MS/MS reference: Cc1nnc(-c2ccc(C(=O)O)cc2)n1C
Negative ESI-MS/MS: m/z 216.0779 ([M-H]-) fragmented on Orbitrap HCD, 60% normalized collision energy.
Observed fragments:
msms <- data.frame(mz_values = c(102.0348, 115.0297, 157.0639, 160.0510),
  intensity_values = c(14, 44, 100, 20),
  annotation = c(NA, NA, "C9H7N3-", "C8H6N3O-"))
